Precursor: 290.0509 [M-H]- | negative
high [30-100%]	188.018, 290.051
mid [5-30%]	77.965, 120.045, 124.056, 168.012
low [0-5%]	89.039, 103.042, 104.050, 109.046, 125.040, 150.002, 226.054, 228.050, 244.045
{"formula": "C11H14FNO5S", "precursor_ion": "C11H13FNO5S-", "groups": "carboxylic acid, alcohol, sulfonamide, benzene ring, aryl fluoride", "smiles": "Cc1cccc(S(=O)(=O)NCC(C)(O)C(=O)O)c1F", "instrument": "Bruker timsTOF Pro 2", "collision_energy": "20/40/60 eV combined"}
